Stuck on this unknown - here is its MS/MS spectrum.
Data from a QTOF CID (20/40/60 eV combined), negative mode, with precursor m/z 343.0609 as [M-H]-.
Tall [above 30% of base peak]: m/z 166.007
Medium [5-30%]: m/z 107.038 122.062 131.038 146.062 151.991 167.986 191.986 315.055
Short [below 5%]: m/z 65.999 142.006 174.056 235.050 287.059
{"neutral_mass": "344.0676", "precursor_ion": "C16H12ClN4O3-", "fragments": "167.986 C7H3ClNO2-, 151.991 C7H3ClNO-", "formula": "C16H13ClN4O3", "rdbe": "12", "groups": "amide, phenol, methoxy, benzene ring, aryl chloride", "smiles": "COc1cccc(-n2cc(C(=O)Nc3cccc(Cl)c3O)nn2)c1"}
